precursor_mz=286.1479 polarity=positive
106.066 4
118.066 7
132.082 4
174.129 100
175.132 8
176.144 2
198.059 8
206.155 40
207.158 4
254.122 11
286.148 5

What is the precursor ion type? [M+H]+. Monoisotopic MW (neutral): 285.1399. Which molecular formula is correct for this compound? C14H23NO3S. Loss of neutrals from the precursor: CH4O (methanol) to 254.122. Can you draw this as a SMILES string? CCCC(CNc1ccccc1CS(C)(=O)=O)OC. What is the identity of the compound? 2-(methanesulfonylmethyl)-N-(2-methoxypentyl)aniline. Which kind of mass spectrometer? Bruker timsTOF Pro 2. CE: 20 eV. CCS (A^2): 165.5.
